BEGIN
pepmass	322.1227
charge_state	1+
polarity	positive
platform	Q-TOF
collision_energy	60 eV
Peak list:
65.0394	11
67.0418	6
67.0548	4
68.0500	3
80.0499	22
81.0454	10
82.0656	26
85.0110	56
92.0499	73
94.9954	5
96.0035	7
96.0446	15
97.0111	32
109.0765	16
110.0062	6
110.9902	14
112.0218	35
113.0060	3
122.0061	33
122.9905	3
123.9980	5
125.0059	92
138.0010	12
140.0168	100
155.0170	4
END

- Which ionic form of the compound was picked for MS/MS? [M+H]+
- Which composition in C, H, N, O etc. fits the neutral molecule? C15H19N3O3S
- Connectivity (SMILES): COCc1ccsc1C(=O)NC(C)(c1noc(C)n1)C1CC1
